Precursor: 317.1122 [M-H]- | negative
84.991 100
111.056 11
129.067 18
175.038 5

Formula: C14H17F3N2O3
Fragments: 175.038 C8H6F3O-; 129.067 C5H9N2O2-; 111.056 C5H7N2O-; 84.991 CF3O-
Groups: amide; alcohol; secondary amine; benzene ring; pyrrolidine; trifluoromethyl
Smiles: O=C(NCCc1ccc(OC(F)(F)F)cc1)C1CC(O)CN1
Instrument: Bruker timsTOF Pro 2
Collision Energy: 40 eV
Ccs: 173.6
